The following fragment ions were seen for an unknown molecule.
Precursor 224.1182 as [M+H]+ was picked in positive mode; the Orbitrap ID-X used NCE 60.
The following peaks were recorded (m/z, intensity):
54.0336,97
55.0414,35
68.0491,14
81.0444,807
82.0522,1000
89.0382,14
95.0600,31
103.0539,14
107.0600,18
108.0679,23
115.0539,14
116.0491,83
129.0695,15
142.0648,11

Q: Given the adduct [M+H]+, what is the neutral mass? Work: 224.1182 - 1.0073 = 223.1109 Da.
There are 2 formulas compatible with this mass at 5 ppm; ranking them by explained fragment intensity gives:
C14H13N3 -0.1 ppm, 100%
C6H17N5O2S +2.8 ppm, 53%
Unlike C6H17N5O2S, C14H13N3 can explain m/z 116.0491, namely as C8H6N+.
Note: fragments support C14H13N3 best. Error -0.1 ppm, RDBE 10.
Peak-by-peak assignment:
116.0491 C8H6N+, loss of C6H8N2
95.0600 C5H7N2+, loss of C9H7N
82.0522 C4H6N2+, loss of C10H8N
81.0444 C4H5N2+, loss of C10H9N
Thus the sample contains Fadrozole (C14H13N3), drawn as N#Cc1ccc(C2CCCc3cncn32)cc1.
